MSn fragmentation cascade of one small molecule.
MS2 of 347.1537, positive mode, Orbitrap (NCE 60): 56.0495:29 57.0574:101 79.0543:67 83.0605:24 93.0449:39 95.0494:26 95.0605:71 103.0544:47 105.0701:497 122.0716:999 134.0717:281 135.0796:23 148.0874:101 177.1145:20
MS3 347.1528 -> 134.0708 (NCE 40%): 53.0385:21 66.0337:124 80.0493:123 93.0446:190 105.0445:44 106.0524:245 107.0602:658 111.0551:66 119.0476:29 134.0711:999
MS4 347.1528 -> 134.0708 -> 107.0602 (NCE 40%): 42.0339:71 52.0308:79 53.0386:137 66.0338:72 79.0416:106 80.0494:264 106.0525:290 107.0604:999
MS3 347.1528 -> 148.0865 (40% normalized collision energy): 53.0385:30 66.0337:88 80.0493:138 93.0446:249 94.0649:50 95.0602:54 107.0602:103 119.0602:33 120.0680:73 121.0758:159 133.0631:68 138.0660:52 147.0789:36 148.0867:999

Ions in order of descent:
C17H23N4O2S+ -(C10H15NO2S)-> C7H8N3+ -(CHN)-> C6H7N2+
C17H23N4O2S+ -(C9H13NO2S)-> C8H10N3+
- Which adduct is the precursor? [M+H]+
- Neutral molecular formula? C17H22N4O2S
- Write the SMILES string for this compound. Cc1ccc(N2CC(N(C)S(=O)(=O)CCc3ccccc3)C2)nn1
